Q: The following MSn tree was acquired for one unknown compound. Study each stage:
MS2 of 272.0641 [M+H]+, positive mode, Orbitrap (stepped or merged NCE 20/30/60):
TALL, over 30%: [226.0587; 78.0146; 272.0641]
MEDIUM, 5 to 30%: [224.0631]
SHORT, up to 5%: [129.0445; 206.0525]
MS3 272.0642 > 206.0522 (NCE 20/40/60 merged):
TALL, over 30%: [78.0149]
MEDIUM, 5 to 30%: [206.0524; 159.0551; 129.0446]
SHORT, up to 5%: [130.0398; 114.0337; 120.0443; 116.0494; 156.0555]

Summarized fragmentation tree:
C11H9F3N3O2+ -(CH3FO2)-> C10H6F2N3+
Formula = C11H8F3N3O2
Smiles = O=C(O)CNc1nc(C(F)(F)F)nc2ccccc12
